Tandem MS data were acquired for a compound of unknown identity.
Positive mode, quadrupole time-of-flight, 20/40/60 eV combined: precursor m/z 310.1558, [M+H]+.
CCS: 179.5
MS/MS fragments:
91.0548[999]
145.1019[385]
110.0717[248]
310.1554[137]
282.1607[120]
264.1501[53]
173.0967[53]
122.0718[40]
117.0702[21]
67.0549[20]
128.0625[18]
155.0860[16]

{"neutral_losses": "CO (carbon monoxide) to 282.1607", "formula": "C18H19N3O2", "smiles": "Cc1cc(Cc2noc(C3CCC(c4ccccc4)C3)n2)no1"}
